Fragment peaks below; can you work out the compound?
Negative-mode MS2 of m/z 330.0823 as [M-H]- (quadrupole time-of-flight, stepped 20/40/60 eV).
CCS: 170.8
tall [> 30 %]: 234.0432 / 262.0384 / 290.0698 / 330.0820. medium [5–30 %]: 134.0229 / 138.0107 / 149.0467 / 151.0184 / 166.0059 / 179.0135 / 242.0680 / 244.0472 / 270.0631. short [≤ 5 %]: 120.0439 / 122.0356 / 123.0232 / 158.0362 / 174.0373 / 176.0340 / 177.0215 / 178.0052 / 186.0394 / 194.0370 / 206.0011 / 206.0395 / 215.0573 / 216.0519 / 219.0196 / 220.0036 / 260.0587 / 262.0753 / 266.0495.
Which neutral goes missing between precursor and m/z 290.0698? F2H2
Candidate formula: C12H12F3N5O3
Which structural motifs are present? amide; morpholine; pyrazole; pyrimidine; trifluoromethyl
Structure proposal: c12ncn(C)c(=O)c1[nH]nc2C(=O)N1CCOCC1C(F)(F)F
So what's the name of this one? 6-methyl-3-[(3R)-3-(trifluoromethyl)morpholine-4-carbonyl]-1H,6H,7H-pyrazolo[4,3-d]pyrimidin-7-one
